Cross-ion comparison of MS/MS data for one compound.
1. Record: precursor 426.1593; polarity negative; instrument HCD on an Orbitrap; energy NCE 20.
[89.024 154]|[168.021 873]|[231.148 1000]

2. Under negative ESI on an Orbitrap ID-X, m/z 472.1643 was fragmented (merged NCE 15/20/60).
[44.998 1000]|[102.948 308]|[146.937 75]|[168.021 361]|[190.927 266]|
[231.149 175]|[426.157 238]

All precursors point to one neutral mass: 427.1666 from 426.1593 as [M-H]-; 427.1661 from 472.1643 as [M+HCOO]-.
Assigned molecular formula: C23H26ClN3O3. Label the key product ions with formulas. from the [M+HCOO]- precursor, 426.157 C23H25ClN3O3-. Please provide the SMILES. CC(NC(=O)C1CCN(C(=O)N2CCOc3ccc(Cl)cc32)CC1)c1ccccc1. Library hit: 1-(6-CHLORO-3,4-DIHYDRO-2H-1,4-BENZOXAZINE-4-CARBONYL)-N-(1-PHENYLETHYL)PIPERIDINE-4-CARBOXAMIDE.
